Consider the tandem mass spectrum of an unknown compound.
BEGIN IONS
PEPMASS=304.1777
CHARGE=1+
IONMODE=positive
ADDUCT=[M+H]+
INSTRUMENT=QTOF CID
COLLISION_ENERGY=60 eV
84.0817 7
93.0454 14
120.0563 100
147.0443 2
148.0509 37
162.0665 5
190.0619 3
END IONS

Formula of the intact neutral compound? C15H21N5O2
Predicted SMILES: CNC1CCCN(C(=O)c2nc(-c3cnn(C)c3)oc2C)C1
Proposed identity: N-methyl-1-[5-methyl-2-(1-methyl-1H-pyrazol-4-yl)-1,3-oxazole-4-carbonyl]piperidin-3-amine
